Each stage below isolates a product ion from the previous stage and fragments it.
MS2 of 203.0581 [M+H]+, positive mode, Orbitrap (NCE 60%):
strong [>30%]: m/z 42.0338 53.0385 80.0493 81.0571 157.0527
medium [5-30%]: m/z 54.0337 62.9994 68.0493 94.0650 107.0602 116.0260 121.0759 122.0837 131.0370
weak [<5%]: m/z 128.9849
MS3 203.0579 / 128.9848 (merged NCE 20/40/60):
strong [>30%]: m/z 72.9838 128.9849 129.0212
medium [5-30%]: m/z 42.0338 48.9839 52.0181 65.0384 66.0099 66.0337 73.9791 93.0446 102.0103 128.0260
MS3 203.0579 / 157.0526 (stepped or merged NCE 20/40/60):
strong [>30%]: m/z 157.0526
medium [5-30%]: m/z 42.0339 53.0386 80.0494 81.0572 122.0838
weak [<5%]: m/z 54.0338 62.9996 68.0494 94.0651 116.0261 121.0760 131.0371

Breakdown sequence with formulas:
C8H12ClN2O2+, minus CH2O2 gives C7H10ClN2+
Molecular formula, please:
C8H11ClN2O2
Output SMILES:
Cc1nn(C(C)C(=O)O)c(C)c1Cl
